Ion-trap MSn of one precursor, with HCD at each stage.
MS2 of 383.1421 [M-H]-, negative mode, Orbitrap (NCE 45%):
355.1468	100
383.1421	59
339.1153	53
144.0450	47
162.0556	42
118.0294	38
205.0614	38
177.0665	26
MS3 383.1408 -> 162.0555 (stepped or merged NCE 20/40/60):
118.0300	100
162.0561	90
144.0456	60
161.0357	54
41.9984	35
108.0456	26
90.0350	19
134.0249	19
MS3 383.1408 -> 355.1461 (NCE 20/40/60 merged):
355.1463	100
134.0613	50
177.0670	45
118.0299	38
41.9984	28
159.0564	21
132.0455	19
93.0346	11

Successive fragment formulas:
C21H20FN2O4- -(C12H12FNO2)-> C9H8NO2-
C21H20FN2O4- -(CO)-> C20H20FN2O3-
Give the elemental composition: C21H21FN2O4. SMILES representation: CC1Oc2c(cccc2C(=O)NC2(c3ccc(F)cc3)CCOCC2)NC1=O.
